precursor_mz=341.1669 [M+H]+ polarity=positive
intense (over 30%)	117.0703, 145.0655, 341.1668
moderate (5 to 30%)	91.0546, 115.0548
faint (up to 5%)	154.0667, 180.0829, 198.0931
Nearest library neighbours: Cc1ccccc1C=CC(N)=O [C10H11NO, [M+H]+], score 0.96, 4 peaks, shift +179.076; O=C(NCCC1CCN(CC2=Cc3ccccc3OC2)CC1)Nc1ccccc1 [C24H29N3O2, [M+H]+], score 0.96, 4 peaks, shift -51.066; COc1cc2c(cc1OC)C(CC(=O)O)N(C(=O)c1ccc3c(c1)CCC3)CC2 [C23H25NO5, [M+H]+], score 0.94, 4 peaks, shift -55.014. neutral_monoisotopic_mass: 340.1587. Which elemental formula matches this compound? C20H21FN2O2. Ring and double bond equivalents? 11. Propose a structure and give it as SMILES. O=C(Nc1cc(F)cc(N2CCOCC2)c1)c1ccc2c(c1)CCC2. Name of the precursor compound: N-[3-fluoro-5-(morpholin-4-yl)phenyl]-2,3-dihydro-1H-indene-5-carboxamide. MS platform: Bruker timsTOF Pro 2. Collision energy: 20/40/60 eV combined. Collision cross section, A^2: 193.2.
